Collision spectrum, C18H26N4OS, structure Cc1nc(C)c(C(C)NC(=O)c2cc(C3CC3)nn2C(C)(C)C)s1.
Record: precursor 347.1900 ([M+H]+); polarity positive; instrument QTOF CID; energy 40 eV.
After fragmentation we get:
data = [(99.0269, 7), (114.0376, 39, "C5H8NS+"), (135.0556, 55, "C7H7N2O+"), (140.0531, 100, "C7H10NS+"), (152.0824, 3, "C7H10N3O+"), (157.0797, 7, "C7H13N2S+"), (216.1131, 4, "C12H14N3O+"), (291.1277, 15, "C14H19N4OS+")]
Ion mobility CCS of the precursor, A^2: 195.0
